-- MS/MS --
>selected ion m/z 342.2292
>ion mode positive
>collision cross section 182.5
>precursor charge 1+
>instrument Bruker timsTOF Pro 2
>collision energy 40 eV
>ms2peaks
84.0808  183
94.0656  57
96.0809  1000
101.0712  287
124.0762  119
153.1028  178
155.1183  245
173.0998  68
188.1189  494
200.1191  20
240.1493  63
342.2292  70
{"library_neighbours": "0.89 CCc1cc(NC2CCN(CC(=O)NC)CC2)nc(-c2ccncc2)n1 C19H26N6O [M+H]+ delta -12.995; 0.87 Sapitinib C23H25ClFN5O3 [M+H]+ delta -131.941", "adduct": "[M+H]+", "neutral_mass": "341.2216", "formula": "C19H27N5O", "fragments": "188.1189 C11H14N3+; 101.0712 C4H9N2O+; 96.0809 C6H10N+", "diagnostic_ions": "84.0808 = tetrahydropyridinium (piperidine type)", "smiles": "CNC(=O)CN1CCC(Nc2ncnc3ccc(C(C)C)cc23)CC1"}
